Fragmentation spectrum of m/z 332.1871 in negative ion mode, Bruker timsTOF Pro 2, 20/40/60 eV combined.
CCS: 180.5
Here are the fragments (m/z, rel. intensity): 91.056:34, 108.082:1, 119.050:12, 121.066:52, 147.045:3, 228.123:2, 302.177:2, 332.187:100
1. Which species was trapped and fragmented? [M-H]-
2. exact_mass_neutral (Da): 333.1940
3. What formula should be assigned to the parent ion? C19H26NO4-
4. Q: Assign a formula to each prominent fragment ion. 121.066 C8H9O-; 119.050 C8H7O-; 91.056 C7H7-
5. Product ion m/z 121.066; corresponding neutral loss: C11H17NO3
6. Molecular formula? C19H27NO4
7. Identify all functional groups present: amide, alcohol, benzene ring
8. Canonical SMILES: C1C(NC(=O)Cc2ccccc2CO)C2(CCOCC2)C1OCC
